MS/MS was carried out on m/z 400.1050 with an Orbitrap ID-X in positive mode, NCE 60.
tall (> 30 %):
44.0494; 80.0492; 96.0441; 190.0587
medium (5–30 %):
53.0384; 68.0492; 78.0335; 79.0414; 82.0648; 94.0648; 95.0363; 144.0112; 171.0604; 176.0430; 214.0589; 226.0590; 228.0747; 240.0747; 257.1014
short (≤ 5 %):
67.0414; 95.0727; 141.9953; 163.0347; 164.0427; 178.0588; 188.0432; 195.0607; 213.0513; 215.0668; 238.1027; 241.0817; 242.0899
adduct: [M+H]+
formula: C16H16F3N5O2S
smiles: O=S(=O)(c1cccnc1)N1CC2CN(c3nccc(C(F)(F)F)n3)CC2C1
